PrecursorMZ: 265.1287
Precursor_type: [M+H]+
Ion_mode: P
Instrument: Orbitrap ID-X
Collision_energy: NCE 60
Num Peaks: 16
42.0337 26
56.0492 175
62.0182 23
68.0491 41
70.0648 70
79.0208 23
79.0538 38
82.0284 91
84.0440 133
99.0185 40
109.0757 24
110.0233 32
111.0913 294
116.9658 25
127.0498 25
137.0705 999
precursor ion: C12H17N4O3+
fragments: 137.0705 C7H9N2O+; 111.0913 C6H11N2+; 84.0440 C4H6NO+; 82.0284 C4H4NO+; 56.0492 C3H6N+
formula: C12H16N4O3
smiles: Cc1nn(C)c(C)c1C(=O)NC1CCC(=O)NC1=O
